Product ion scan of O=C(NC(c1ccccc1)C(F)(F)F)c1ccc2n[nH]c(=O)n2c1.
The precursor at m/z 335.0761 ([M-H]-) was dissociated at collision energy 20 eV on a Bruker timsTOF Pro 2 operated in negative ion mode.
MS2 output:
TALL (>30%): 335.076 [C15H10F3N4O2-] 295.064 [C15H8FN4O2-]. MEDIUM (5-30%): 315.070 [C15H9F2N4O2-] 275.057 [C15H7N4O2-]. SHORT (<5%): 249.078 [C14H9N4O-] 239.063 180.027 [C9H4F2NO-].
Collision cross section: 173.9
